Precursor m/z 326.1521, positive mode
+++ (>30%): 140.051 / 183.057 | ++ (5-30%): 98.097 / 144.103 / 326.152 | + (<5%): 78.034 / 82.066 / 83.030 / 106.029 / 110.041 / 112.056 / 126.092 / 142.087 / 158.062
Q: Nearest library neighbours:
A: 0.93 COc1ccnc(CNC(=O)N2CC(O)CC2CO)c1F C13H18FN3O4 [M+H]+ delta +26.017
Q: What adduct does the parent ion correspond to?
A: [M+H]+
Q: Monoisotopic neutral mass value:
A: 325.1438
Q: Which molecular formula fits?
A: C15H20FN3O4
Q: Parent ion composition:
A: C15H21FN3O4+
Q: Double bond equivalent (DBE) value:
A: 7
Q: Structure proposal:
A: COc1ccnc(CNC(=O)N2CCC(C)(C(=O)O)CC2)c1F
Q: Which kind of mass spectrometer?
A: Bruker timsTOF Pro 2
Q: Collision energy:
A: 20/40/60 eV combined
Q: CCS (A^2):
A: 176.1
